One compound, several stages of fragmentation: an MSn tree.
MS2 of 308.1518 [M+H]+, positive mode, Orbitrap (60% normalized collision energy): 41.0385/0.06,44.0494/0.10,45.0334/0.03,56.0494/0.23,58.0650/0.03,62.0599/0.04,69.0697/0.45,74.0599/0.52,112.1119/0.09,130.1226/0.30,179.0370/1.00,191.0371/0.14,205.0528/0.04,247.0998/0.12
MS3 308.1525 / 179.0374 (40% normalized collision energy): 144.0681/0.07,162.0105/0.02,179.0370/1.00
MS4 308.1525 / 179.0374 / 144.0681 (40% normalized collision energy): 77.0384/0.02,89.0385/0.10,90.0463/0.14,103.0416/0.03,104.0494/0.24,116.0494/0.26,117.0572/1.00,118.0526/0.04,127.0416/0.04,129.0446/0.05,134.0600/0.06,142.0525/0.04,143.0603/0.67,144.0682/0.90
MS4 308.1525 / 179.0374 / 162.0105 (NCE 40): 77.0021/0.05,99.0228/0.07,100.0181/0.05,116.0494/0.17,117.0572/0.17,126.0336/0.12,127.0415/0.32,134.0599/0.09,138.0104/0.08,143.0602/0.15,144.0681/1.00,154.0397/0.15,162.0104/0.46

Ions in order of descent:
C16H23ClN3O+, minus C7H15NO gives C9H8ClN2+, minus Cl gives C9H8N2+
C16H23ClN3O+, minus C7H15NO gives C9H8ClN2+, minus H3N gives C9H5ClN+
1. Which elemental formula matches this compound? C16H22ClN3O
2. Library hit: Cletoquine
3. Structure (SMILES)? CC(CCCNCCO)Nc1ccnc2cc(Cl)ccc12
